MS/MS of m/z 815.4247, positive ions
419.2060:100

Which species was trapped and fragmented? [2M+Na]+
Write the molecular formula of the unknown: C22H28N4O3
Q: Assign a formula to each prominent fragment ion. 419.2060 C22H28N4NaO3+
Number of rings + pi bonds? 11
Which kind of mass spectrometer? Bruker timsTOF Pro 2
CE: 60 eV
Collision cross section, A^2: 281.4
